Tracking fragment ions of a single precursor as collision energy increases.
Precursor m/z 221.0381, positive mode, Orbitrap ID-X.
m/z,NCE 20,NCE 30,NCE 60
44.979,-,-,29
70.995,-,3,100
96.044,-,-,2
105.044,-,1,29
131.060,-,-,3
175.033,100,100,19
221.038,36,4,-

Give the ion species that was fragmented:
[M+H]+
Label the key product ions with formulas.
175.033 C9H7N2S+
Write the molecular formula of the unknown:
C10H8N2O2S
Which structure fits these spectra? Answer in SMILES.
O=C(O)Cc1csc(-c2ccccn2)n1
